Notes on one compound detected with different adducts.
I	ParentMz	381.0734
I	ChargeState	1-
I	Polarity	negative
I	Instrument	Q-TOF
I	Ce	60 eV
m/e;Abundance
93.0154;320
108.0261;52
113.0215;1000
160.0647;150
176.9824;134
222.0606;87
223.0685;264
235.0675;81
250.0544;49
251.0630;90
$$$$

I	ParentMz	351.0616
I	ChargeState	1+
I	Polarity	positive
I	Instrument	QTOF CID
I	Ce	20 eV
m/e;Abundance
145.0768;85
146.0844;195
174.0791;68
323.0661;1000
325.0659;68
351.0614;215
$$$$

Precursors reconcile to 382.0807 from 381.0734 as [M-H]-, 382.0805 from 351.0616 as [M+H-CH3OH]+.
Formula: C17H16F2N2O4S
Fragments: from the [M-H]- precursor, 176.9824 C6H3F2O2S-, 160.0647 C9H8N2O-, 113.0215 C6H3F2-
Smiles: COCN1C(=O)CCc2cc(NS(=O)(=O)c3ccc(F)cc3F)ccc21
Name: 2,4-difluoro-N-[1-(methoxymethyl)-2-oxo-1,2,3,4-tetrahydroquinolin-6-yl]benzene-1-sulfonamide
